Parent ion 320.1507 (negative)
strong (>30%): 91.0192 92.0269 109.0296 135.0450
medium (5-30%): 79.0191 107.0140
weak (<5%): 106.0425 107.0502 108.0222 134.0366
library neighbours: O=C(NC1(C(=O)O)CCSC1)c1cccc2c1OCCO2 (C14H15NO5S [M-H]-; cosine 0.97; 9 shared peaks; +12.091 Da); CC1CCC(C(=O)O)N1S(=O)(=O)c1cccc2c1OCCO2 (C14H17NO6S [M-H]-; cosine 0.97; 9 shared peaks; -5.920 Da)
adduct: [M-H]-
candidate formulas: C17H23NO5 (+1.1 ppm), C10H20FN7O4 (+5.9 ppm), C7H22ClF2N9O (-7.5 ppm); 27 CHNOPSFCl formulas within 10 ppm
formula: C17H23NO5
fragments: 135.0450 C8H7O2-, 92.0269 C6H4O-, 91.0192 C6H3O-
rdbe: 7
groups: carboxylic acid; secondary amine; benzene ring
smiles: O=C(O)C(CNCc1cccc2c1OCCO2)C1CCOCC1
instrument: Bruker timsTOF Pro 2
collision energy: 60 eV
ccs: 176.2
